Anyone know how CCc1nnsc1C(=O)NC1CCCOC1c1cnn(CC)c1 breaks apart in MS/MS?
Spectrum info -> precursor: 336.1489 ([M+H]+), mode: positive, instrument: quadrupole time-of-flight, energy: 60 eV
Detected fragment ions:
big peaks [> 30 %]: 81.046 / 84.975 / 95.025 / 109.077 / 113.007. mid-size peaks [5–30 %]: 80.051 / 91.055 / 94.066 / 95.062 / 96.081 / 97.077 / 106.066 / 107.061 / 123.056 / 123.069 / 123.092 / 131.061 / 151.087 / 172.088 / 202.135.
Collision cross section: 181.5
